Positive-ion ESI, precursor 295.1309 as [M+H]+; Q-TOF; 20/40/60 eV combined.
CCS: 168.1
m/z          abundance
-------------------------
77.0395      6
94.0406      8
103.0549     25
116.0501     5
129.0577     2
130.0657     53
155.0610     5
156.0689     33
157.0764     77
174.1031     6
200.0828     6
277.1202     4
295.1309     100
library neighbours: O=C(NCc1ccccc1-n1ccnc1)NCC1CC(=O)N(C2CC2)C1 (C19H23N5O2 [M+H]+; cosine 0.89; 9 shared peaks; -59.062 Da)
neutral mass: 294.1229
formula: C15H14N6O
fragments: 174.1031 C10H12N3+; 157.0764 C10H9N2+; 156.0689 C10H8N2+; 94.0406 C4H4N3+; 77.0395 C6H5+
smiles: Nc1nccnc1C(=O)NCc1ccccc1-n1ccnc1
name: 3-amino-N-{[2-(1H-imidazol-1-yl)phenyl]methyl}pyrazine-2-carboxamide
